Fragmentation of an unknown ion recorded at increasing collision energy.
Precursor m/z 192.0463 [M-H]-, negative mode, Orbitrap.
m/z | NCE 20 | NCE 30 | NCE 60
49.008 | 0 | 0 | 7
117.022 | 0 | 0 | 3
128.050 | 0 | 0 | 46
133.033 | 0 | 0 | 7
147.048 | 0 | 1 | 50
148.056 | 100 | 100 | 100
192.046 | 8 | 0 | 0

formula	C10H8FNO2
smiles	Cc1cc(F)cc2[nH]c(C(=O)O)cc12
